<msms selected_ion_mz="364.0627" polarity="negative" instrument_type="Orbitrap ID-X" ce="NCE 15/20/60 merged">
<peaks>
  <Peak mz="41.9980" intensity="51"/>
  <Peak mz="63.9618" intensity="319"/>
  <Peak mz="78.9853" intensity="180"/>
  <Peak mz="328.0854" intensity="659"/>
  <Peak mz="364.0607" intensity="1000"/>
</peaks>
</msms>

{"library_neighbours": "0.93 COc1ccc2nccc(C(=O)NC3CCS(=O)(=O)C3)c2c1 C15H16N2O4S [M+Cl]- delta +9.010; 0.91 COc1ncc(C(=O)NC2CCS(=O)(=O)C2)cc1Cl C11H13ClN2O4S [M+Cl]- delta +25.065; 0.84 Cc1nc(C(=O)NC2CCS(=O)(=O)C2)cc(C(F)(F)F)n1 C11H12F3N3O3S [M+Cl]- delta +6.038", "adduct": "[M+Cl]-", "candidate_formulas": "C14H19NO6S (0.0 ppm), C12H21F2NO3S2 (+0.6 ppm), C11H17F2NO8 (+3.3 ppm), C15H15N5O2S (-4.1 ppm); 29 CHNOPSFCl formulas within 5 ppm", "formula": "C14H19NO6S", "diagnostic_ions": "41.9980 = cyanate", "smiles": "COc1cc(C(=O)NC2CCS(=O)(=O)C2)cc(OC)c1OC"}
